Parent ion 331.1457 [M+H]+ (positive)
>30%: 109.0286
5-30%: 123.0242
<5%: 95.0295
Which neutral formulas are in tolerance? C18H19FN2O3 (+1.4 ppm), C15H20F2N2O4 (-2.1 ppm), C14H28Cl2O4 (+5.9 ppm), C11H24FN2O6P (+8.5 ppm); 57 CHNOPSFCl formulas within 10 ppm
What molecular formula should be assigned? C18H19FN2O3
For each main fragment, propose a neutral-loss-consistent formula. 123.0242 C7H4FO+; 109.0286 C6H5O2+
What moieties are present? amide, benzene ring, piperidine, furan, aryl fluoride
Write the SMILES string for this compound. Cc1occc1C(=O)N1CCC(NC(=O)c2ccc(F)cc2)CC1
Instrument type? Bruker timsTOF Pro 2
CE: 40 eV
Collision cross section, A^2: 179.1
